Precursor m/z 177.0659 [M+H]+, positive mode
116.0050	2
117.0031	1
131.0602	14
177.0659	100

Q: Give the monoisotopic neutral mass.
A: 176.0586
Q: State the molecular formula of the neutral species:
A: C9H8N2O2
Q: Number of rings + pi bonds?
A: 7
Q: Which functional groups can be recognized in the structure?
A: carboxylic acid; pyridine
Q: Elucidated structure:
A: O=C(O)Cc1c[nH]c2ncccc12
Q: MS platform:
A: Orbitrap ID-X
Q: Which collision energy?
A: NCE 20
